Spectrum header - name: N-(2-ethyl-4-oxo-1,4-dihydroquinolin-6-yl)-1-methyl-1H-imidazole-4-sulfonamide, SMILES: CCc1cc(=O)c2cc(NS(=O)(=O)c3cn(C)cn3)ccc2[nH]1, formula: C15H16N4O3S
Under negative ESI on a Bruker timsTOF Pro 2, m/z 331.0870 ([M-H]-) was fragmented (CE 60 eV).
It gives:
strong (>30%): 171.0563 81.0466
medium (5-30%): 145.0078 186.0837 186.0757 63.9629 186.0790
weak (<5%): 169.0411
